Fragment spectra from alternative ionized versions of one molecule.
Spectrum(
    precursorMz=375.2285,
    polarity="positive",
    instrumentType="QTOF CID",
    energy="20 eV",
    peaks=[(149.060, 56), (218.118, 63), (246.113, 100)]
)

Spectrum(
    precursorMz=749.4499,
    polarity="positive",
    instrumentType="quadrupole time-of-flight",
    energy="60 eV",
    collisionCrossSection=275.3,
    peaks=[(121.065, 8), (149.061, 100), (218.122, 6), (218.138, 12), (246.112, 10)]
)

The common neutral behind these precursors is 374.2212 from 375.2285 as [M+H]+, 374.2213 from 749.4499 as [2M+H]+.
- What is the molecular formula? C21H30N2O4
- Exercise: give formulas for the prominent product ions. from the [2M+H]+ precursor, 246.112 C14H16NO3+; 149.061 C9H9O2+; 121.065 C8H9O+
- SMILES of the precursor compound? C1CC(C(=O)N2CCCC(OC)CC2)N(C(=O)c2ccccc2OCC)C1
